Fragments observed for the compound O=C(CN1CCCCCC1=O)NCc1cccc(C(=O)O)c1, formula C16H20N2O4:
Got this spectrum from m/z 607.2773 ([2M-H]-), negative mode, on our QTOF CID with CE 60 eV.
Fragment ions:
m/z	相対強度 (%)	帰属
303.1337	100	C16H19N2O4-
163.0878	87	C9H11N2O-
259.1459	59	C15H19N2O2-
259.1373	28
126.0935	11	C7H12NO-
104.0490	11	C7H6N-
112.0758	8	C6H10NO-
132.0436	7	C8H6NO-
